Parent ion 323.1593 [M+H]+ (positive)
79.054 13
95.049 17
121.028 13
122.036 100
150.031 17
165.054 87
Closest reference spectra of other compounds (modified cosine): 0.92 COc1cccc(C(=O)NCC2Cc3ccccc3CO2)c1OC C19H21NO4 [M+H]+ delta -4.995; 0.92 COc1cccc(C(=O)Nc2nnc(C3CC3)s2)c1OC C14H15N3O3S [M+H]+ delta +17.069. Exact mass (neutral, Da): 322.1529. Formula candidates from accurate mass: C16H22N2O5 (-2.6 ppm), C12H18F4N6 (-2.7 ppm), C22H20F2 (-4.0 ppm); 17 CHNOPSFCl formulas within 5 ppm. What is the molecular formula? C16H22N2O5. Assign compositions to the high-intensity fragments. 165.054 C9H9O3+, 150.031 C8H6O3+, 122.036 C7H6O2+, 121.028 C7H5O2+, 95.049 C6H7O+, 79.054 C6H7+. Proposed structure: c1(OC)c(OC)cccc1C(=O)N1CCN(C(C)C(=O)O)CC1. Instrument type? Orbitrap ID-X. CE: NCE 60%.
